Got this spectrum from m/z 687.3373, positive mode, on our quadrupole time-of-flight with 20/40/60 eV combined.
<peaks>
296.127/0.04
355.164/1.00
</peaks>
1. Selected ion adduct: [2M+Na]+
2. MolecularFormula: C18H24N2O4
3. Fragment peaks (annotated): 355.164 C18H24N2NaO4+, 296.127 C16H19NNaO3+
4. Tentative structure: NC(=O)CC1(O)CCCN(C(=O)c2ccc(OC3CCC3)cc2)C1
